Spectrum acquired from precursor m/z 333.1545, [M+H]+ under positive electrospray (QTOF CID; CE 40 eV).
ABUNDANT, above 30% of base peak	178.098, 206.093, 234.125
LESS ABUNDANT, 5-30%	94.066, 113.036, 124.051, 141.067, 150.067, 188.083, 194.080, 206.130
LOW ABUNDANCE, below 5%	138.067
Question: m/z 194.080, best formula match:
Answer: C8H11F3NO+
Question: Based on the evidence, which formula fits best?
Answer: C14H19F3N4O2
Question: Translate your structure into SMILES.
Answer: CCOc1ccc(N2CCCC(C(=O)NCC(F)(F)F)C2)nn1
